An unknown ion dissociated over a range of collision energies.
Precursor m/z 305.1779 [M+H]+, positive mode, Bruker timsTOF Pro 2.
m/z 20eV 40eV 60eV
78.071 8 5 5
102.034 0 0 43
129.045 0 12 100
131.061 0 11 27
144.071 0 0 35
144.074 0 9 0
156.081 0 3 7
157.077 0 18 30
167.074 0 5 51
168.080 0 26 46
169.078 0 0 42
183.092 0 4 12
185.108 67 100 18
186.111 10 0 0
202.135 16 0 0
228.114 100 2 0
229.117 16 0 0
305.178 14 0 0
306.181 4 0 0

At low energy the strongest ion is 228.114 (C13H14N3O+), but at high energy 129.045 (C5H6FN2O+) outgrows it.
Q: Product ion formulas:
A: 228.114 C13H14N3O+, 202.135 C9H17FN3O+, 185.108 C9H14FN2O+, 183.092 C12H11N2+, 169.078 C8H10FN2O+, 168.080 C12H10N+, 157.077 C10H9N2+, 144.071 C6H9FN2O+
Q: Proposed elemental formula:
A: C16H21FN4O
Q: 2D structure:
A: N#Cc1ccccc1N1CCCC(NC(=O)NCCCF)C1
Q: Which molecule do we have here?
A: 1-[1-(2-cyanophenyl)piperidin-3-yl]-3-(3-fluoropropyl)urea
